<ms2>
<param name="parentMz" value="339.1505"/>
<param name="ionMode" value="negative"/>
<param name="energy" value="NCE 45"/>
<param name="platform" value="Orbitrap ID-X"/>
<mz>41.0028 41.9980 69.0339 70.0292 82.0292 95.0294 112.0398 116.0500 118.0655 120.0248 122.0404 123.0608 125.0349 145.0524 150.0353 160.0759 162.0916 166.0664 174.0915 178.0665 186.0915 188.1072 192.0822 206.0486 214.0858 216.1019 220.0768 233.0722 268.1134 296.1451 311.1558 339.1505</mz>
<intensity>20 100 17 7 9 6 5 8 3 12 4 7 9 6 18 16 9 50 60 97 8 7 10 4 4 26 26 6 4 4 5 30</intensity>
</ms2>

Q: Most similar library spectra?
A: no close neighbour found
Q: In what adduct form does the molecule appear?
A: [M-H]-
Q: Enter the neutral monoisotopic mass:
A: 340.1587
Q: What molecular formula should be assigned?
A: C20H21FN2O2
Q: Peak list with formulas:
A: 216.1019 C13H14NO2-; 174.0915 C11H12NO-; 162.0916 C10H12NO-; 160.0759 C10H10NO-; 82.0292 C4H4NO-; 69.0339 C4H5O-; 41.9980 CNO-; 41.0028 C2HO-
Q: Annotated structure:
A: Cc1ccc(CN2CC(C(=O)CNc3ccc(F)cc3)CC2=O)cc1
